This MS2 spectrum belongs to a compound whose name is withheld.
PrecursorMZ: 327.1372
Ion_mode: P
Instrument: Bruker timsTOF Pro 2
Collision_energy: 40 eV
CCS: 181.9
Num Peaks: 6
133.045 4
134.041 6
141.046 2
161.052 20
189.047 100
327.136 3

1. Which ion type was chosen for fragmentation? [M+H]+
2. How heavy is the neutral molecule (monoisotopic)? 326.1291
3. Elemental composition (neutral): C16H15FN6O
4. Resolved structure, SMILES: Cc1nnc2n1CCN(C(=O)c1ccc(-n3cccn3)c(F)c1)C2
